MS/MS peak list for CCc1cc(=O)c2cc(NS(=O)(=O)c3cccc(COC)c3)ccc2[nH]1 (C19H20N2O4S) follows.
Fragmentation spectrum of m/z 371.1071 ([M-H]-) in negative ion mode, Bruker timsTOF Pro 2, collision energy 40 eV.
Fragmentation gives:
LOW ABUNDANCE (0-5%) | 187.087 / 307.145
LESS ABUNDANT (5-30%) | 137.060 / 186.079 / 371.106
ABUNDANT (30-100%) | 121.065 / 185.028
Collision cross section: 190.0
